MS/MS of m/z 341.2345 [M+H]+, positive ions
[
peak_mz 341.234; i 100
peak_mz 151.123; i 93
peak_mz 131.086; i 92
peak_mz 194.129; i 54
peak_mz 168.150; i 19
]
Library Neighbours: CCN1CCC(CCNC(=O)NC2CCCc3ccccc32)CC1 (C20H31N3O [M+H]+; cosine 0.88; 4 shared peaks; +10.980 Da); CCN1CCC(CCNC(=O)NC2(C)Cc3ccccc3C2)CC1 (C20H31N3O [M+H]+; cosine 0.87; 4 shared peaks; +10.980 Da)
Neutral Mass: 340.2263
Candidate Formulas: C17H29FN4O2 (-0.7 ppm), C20H28N4O (+2.7 ppm), C16H33FO6 (+3.3 ppm), C13H25FN10 (+7.2 ppm), C13H33N4O4P (+9.6 ppm); 20 CHNOPSFCl formulas within 10 ppm
Formula: C20H28N4O
Fragments: 194.129 C10H16N3O+; 168.150 C9H18N3+; 151.123 C9H15N2+; 131.086 C10H11+
Smiles: n1c(C)c(CC(C)NC(=O)NCc2ccc(C3CC3)cc2)c(C)n1C
Instrument: Bruker timsTOF Pro 2
Collision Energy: 20 eV
Ccs: 175.8
